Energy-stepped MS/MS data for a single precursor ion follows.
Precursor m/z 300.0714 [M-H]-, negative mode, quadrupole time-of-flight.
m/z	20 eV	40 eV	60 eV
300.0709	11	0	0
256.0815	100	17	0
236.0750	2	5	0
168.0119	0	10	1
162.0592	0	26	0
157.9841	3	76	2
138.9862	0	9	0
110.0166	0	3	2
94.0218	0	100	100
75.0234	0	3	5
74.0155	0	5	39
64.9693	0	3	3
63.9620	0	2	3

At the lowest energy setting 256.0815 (C12H15FNO2S-) is the base peak; at the highest, 94.0218 (C6H3F-) is.
- Which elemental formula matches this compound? C13H16FNO4S
- Annotated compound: 4-[(1-cyclopropylethyl)(methyl)sulfamoyl]-3-fluorobenzoic acid
- Tentative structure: O=S(=O)(c1ccc(C(=O)O)cc1F)N(C)C(C)C1CC1
